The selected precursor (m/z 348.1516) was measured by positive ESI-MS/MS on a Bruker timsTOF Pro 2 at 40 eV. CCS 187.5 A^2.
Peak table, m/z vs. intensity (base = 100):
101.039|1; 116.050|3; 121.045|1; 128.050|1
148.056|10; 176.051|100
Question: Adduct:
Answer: [M+H]+
Question: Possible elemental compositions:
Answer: C15H23ClF5N (+1.2 ppm), C21H18FN3O (+2.7 ppm), C10H26N3O8P (-4.1 ppm); 61 CHNOPSFCl formulas within 10 ppm
Question: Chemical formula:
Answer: C21H18FN3O
Question: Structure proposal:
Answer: Cn1cc(C(=O)N(Cc2ccc(C#N)cc2)C2CC2)c2cc(F)ccc21
